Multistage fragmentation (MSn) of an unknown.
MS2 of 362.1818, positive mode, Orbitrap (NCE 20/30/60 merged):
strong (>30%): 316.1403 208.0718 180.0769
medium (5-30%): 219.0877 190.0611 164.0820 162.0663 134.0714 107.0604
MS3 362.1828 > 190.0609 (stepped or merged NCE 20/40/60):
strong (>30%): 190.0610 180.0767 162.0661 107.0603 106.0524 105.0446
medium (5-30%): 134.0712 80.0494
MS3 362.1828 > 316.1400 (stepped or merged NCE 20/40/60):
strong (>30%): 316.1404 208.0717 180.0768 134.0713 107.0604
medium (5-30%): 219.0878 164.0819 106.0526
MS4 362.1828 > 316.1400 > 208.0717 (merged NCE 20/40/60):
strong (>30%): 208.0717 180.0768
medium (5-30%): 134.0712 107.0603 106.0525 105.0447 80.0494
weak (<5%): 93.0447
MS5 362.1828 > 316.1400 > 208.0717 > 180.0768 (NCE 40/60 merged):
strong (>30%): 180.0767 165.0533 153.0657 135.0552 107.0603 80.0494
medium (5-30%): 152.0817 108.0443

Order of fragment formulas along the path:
C17H24N5O4+ -(C8H16N2O2)-> C9H8N3O2+
C17H24N5O4+ -(C2H6O)-> C15H18N5O3+
So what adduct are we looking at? [M+H]+. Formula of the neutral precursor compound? C17H23N5O4. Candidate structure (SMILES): CCOC(=O)NC1CCN(C(=O)c2cc(C)nc3c2c(=O)[nH]n3C)CC1.
